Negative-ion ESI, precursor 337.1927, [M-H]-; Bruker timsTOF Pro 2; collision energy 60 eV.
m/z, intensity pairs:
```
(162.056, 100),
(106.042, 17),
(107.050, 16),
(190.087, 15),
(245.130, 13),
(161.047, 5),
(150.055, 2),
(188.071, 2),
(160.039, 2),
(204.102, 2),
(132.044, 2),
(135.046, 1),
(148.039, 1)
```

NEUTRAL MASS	338.1994
PRECURSOR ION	C21H25N2O2-
FRAGMENTS	245.130 C14H17N2O2-; 190.087 C11H12NO2-; 162.056 C9H8NO2-; 161.047 C9H7NO2-; 107.050 C7H7O-; 106.042 C7H6O-
NEUTRAL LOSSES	C7H8 (toluene) to 245.130
FORMULA	C21H26N2O2
RDBE	10
GROUPS	amide; phenol; tertiary amine; benzene ring; piperidine
SMILES	Cc1ccc(C(=O)NCC2CCN(Cc3ccccc3)CC2)cc1O
